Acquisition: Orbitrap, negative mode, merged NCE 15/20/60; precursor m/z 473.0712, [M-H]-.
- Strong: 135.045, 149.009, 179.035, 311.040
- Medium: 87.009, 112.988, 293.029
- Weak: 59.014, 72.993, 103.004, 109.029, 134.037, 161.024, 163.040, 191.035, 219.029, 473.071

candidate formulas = C11H17ClF6N8O2S (-0.7 ppm), C22H18O12 (-2.8 ppm), C17H22Cl2F6O4 (-3.1 ppm), C19H24ClF4O3PS (-5.0 ppm); 234 CHNOPSFCl formulas within 5 ppm
formula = C22H18O12
diagnostic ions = 179.035 = caffeate, 59.014 = acetate or sugar cross-ring ion
class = Carboxylic acids and derivatives / Tetracarboxylic acids and derivatives
np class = Shikimates and Phenylpropanoids / Phenylpropanoids (C6-C3) / Cinnamic acids and derivatives
smiles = c1cc(O)c(O)cc1C=CC(=O)OC(C(=O)O)C(OC(=O)C=Cc1ccc(O)c(O)c1)C(=O)O
name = Chicoric acid
main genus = Echinacea
